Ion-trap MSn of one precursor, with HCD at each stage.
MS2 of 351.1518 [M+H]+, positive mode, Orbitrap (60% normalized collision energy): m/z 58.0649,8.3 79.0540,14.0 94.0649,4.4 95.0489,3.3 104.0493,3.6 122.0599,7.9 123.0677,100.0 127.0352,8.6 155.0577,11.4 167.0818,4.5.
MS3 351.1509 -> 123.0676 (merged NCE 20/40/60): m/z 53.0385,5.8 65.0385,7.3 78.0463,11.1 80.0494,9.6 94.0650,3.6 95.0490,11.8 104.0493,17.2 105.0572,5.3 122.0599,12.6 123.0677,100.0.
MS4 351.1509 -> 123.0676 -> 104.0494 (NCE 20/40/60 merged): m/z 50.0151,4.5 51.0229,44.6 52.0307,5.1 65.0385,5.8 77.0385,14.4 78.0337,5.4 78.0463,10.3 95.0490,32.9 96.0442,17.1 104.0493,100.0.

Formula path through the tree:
C18H21F2N2O3+ -(C11H12F2NO2)-> C7H9NO+ -(H3O)-> C7H6N+
formula: C18H20F2N2O3
smiles: CCc1cc(C(=O)NC(CC)C(O)c2c(F)cccc2F)cc(=O)[nH]1
